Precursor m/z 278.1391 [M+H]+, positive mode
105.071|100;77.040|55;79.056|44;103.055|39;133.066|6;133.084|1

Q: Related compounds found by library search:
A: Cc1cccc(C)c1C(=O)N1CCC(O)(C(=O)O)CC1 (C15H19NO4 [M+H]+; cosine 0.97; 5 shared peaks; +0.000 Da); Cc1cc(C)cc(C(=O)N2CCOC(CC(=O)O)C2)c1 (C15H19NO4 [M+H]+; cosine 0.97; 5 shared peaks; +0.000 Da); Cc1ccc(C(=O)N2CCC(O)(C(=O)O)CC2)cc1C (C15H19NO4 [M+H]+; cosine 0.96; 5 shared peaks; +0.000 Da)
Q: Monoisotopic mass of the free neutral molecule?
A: 277.1314
Q: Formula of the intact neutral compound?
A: C15H19NO4
Q: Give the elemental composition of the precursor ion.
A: C15H20NO4+
Q: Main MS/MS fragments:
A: 105.071 C8H9+; 103.055 C8H7+; 77.040 C6H5+
Q: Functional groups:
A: carboxylic acid; amide; benzene ring; morpholine
Q: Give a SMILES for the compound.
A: Cc1ccc(C)c(C(=O)N2CCOC(CC(=O)O)C2)c1
Q: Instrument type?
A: Bruker timsTOF Pro 2
Q: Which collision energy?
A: 60 eV
Q: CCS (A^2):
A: 162.6
